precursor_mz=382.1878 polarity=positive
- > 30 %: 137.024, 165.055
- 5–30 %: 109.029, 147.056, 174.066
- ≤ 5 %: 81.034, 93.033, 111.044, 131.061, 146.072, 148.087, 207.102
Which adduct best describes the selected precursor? [M+H]+. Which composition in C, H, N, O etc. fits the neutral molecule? C20H23N5O3. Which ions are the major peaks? 207.102 C12H15O3+, 165.055 C9H9O3+. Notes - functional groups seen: amide, benzene ring. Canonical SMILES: CCCOc1ccc(C(=O)Nc2cc(-n3cnnn3)ccc2C)cc1OCC. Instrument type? Bruker timsTOF Pro 2. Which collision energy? 40 eV. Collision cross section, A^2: 211.6.
